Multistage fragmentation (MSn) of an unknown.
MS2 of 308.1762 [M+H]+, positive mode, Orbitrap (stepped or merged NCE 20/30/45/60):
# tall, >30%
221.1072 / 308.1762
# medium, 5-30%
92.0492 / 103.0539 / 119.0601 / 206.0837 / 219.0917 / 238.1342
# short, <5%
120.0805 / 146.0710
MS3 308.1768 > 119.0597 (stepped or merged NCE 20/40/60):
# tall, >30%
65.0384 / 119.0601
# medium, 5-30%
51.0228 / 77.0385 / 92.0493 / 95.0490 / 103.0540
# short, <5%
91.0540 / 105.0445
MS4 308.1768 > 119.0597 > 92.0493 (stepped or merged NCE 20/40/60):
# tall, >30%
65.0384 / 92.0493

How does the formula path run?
C19H22N3O+ -(C12H15NO)-> C7H7N2+ -(CHN)-> C6H6N+
formula: C19H21N3O
smiles: c1cccc2[nH]c(C(Cc3ccccc3)NC(=O)C(C)C)nc12
